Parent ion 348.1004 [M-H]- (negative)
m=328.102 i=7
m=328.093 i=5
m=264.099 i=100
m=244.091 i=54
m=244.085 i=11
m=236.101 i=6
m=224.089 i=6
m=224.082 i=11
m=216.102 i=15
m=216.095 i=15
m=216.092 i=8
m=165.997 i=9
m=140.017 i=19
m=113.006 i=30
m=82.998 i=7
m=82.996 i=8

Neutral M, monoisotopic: 349.1072
Possible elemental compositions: C14H18F3N3O2S (+1.4 ppm), C11H17ClFN7O3 (+3.2 ppm), C10H21ClFN3O7 (+7.1 ppm); 88 CHNOPSFCl formulas within 10 ppm
Based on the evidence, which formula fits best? C14H18F3N3O2S
What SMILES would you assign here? O=C(CNC(=O)c1ccsc1)NCC1CCN(CC(F)(F)F)C1
Which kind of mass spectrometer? Bruker timsTOF Pro 2
Energy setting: 40 eV
Collision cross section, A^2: 171.8
